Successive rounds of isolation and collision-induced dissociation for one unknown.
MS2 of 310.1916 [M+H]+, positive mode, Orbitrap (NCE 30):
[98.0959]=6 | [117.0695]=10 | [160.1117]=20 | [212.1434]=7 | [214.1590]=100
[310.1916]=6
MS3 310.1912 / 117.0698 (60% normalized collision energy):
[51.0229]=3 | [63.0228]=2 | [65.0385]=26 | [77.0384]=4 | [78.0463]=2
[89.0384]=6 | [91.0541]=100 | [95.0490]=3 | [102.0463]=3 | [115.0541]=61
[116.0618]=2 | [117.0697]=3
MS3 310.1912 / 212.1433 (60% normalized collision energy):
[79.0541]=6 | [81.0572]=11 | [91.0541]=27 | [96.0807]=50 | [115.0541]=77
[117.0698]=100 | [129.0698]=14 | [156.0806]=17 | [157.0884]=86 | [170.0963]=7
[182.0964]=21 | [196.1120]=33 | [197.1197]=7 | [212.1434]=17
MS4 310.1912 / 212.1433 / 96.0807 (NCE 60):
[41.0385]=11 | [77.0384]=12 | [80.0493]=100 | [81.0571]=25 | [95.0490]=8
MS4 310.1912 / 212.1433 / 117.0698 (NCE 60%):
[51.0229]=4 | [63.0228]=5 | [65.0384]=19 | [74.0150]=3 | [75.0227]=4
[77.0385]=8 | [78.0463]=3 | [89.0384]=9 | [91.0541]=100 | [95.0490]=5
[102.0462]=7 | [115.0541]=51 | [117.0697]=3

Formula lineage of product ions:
C19H24N3O+, minus C10H15N3O gives C9H9+
C19H24N3O+, minus C4H6N2O gives C15H18N+, minus C9H8 gives C6H10N+
C19H24N3O+, minus C4H6N2O gives C15H18N+, minus C6H9N gives C9H9+
{"formula": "C19H23N3O", "smiles": "c1cnc(OCC2CCCN(C3Cc4ccccc4C3)C2)nc1"}
